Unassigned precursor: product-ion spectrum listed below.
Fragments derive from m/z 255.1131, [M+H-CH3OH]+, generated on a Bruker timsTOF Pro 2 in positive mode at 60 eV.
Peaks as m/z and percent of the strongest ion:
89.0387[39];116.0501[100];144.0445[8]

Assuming [M+H-CH3OH]+, what neutral mass results? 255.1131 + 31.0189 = 286.1320 Da.
Considering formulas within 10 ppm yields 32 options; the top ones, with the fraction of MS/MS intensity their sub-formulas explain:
C16H18N2O3 +1.0 ppm, 100%
C9H18N8OS -1.4 ppm, 100%
C11H19ClN6O +4.0 ppm, 100%
C10H19N6O2P +4.6 ppm, 100%
C9H15FN8O2 +6.4 ppm, 100%
Candidate C16H18N2O3 preferred (+1.0 ppm, RDBE 9); candidates such as C9H18N8OS achieve the same coverage only with more heteroatom kinds.
Product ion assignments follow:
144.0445 C9H6NO+, loss of C6H9NO
116.0501 C8H6N+, loss of C7H9NO2
These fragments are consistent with methyl 1-(1H-indole-7-amido)cyclopentane-1-carboxylate, C16H18N2O3 (COC(=O)C1(NC(=O)c2cccc3cc[nH]c23)CCCC1).
